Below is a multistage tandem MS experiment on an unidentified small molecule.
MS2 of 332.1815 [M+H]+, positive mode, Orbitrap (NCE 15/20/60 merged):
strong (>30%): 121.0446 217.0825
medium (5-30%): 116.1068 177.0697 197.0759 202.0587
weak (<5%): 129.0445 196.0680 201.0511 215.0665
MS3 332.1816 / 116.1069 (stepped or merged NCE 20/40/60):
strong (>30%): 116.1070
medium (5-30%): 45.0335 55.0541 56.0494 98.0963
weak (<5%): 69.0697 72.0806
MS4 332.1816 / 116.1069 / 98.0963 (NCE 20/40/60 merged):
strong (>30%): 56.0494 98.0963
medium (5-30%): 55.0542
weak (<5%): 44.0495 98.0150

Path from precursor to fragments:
C20H24F2NO+, minus C14H10F2 gives C6H14NO+, minus H2O gives C6H12N+
What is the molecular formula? C20H23F2NO
Tentative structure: CC(OCCN1CCCC1)(c1ccc(F)cc1)c1ccc(F)cc1
